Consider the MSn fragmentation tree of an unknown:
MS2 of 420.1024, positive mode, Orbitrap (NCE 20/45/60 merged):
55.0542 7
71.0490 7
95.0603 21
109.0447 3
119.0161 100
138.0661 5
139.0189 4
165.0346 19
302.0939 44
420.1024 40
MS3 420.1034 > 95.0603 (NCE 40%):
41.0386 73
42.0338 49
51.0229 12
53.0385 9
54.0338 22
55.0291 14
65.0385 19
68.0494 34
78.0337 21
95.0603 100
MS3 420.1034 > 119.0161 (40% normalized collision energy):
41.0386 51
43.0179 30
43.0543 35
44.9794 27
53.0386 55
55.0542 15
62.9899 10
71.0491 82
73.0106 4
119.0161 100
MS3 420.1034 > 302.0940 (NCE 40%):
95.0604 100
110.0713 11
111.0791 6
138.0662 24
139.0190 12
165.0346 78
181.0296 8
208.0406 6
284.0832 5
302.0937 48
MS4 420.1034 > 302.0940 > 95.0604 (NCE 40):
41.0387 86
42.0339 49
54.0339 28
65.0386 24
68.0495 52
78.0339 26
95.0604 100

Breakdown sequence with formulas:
C19H19FN3O5S+ -(C14H12FNO5S)-> C5H7N2+
C19H19FN3O5S+ -(C15H12FN3O3)-> C4H7O2S+
C19H19FN3O5S+ -(C4H6O2S)-> C15H13FN3O3+ -(C10H6FNO3)-> C5H7N2+
In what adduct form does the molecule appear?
[M+H]+
Molecular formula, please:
C19H18FN3O5S
Compound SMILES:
c1cc2c(=O)cc(C(=O)Nc3c(C)nn(C4CCS(=O)(=O)C4)c3C)oc2cc1F
